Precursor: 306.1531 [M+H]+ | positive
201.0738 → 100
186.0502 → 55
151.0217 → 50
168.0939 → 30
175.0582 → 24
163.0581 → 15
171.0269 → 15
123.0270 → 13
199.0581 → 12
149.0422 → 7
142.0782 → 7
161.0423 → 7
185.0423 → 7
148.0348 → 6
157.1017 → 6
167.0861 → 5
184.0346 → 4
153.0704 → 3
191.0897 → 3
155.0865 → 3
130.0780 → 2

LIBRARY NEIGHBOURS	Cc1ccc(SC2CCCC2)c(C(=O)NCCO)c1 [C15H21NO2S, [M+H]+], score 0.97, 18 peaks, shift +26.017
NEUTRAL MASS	305.1449
FORMULA	C17H23NO2S
SMILES	Cc1ccc(SC2CCCC2)c(C(=O)N2CCC(O)C2)c1
INSTRUMENT	Bruker timsTOF Pro 2
COLLISION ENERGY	40 eV
CCS	173.9
